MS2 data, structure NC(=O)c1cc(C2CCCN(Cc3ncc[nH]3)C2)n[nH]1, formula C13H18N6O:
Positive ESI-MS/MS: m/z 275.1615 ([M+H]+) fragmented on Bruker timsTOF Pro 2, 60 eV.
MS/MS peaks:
tall (30-100%): 77.039 [C6H5+] 91.055 106.066 [C7H8N+] 118.066 [C8H8N+] 134.097 135.093 [C8H11N2+] 147.056 [C8H7N2O+] 190.099 [C10H12N3O+]
medium (5-30%): 79.055 [C6H7+] 80.051 [C5H6N+] 81.046 [C4H5N2+] 82.065 [C5H8N+] 94.066 [C6H8N+] 96.081 [C6H10N+] 103.055 108.081 132.081 133.089 161.072 [C9H9N2O+] 178.098 [C9H12N3O+]
Ion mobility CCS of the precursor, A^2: 166.1
